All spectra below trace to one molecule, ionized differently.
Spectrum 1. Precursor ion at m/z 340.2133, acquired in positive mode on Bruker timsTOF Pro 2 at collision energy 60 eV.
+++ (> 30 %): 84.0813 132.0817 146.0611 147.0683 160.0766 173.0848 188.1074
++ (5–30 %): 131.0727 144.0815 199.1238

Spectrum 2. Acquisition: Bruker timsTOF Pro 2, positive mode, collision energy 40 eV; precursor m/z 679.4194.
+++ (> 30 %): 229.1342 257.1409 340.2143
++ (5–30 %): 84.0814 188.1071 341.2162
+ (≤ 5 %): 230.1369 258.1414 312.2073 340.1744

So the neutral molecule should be 339.2060 from 340.2133 as [M+H]+; 339.2061 from 679.4194 as [2M+H]+.
- Composition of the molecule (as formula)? C19H25N5O
- For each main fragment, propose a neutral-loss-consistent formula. from the [M+H]+ precursor, 160.0766 C10H10NO+; 147.0683 C7H7N4+; 146.0611 C9H8NO+; 132.0817 C9H10N+; 84.0813 C5H10N+
- Candidate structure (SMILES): Cc1ccc2c(c1)N(C(=O)c1nnn(C3CCNCC3)c1C)CCC2
